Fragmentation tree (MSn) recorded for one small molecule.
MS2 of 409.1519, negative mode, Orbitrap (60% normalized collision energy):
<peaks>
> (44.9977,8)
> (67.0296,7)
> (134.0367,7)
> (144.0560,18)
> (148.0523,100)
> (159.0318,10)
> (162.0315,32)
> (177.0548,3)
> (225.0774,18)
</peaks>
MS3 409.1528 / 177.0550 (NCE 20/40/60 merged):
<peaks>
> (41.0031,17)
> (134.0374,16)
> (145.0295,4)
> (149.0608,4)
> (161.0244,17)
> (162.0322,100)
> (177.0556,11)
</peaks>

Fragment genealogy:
C21H21N4O5-, minus C11H12N4O2 gives C10H9O3-
1. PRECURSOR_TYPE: [M+HCOO]-
2. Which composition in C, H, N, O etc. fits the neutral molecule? C20H20N4O3
3. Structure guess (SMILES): COc1ccc2c(c1)CC(C(=O)NCc1ccnc(-n3ccnc3)c1)CO2
